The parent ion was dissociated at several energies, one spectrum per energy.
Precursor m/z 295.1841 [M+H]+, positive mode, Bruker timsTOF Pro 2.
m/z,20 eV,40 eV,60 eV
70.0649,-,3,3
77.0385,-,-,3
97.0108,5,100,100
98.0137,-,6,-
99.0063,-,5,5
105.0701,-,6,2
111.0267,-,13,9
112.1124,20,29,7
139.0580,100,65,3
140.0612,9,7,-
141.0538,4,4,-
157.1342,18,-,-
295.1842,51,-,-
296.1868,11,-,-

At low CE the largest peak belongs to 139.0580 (C8H11S+); by high CE, 97.0108 (C5H5S+) is largest.
Fragment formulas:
157.1342 C8H17N2O+; 139.0580 C8H11S+; 112.1124 C7H14N+; 97.0108 C5H5S+
Elemental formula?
C16H26N2OS
Structure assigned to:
N-[2-methyl-1-(thiophen-2-yl)propyl]-2-(4-methylpiperidin-1-yl)acetamide
Molecular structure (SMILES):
O=C(CN1CCC(C)CC1)NC(c1cccs1)C(C)C
